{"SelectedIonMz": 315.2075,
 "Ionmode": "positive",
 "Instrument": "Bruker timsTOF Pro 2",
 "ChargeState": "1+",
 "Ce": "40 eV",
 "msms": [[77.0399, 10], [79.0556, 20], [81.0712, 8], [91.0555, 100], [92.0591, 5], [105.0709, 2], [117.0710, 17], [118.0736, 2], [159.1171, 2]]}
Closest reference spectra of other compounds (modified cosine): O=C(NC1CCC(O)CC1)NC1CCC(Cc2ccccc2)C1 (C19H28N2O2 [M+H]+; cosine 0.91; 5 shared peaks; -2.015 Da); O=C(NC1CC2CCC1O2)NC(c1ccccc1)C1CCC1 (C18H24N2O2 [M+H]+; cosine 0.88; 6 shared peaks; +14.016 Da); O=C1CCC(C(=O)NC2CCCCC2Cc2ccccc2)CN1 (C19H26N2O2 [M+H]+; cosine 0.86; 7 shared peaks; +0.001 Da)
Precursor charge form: [M+H]+
Formulas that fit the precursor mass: C16H27FN2O3 (-1.1 ppm), C11H28ClFN6O (+1.6 ppm), C19H26N2O2 (+2.5 ppm), C16H30N2O2S (-8.2 ppm), C16H27F5 (-9.8 ppm); 18 CHNOPSFCl formulas within 10 ppm
Candidate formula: C19H26N2O2
Neutral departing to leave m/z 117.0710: C10H18N2O2
Peaks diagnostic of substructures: 91.0555 = benzyl/tropylium; 77.0399 = phenyl
Which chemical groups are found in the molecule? alcohol; urea; benzene ring
Name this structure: 1-(2-cyclobutyl-1-phenylethyl)-3-[(1S,4R)-4-(hydroxymethyl)cyclopent-2-en-1-yl]urea
Any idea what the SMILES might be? c1(C(CC2CCC2)NC(=O)NC2C=CC(CO)C2)ccccc1
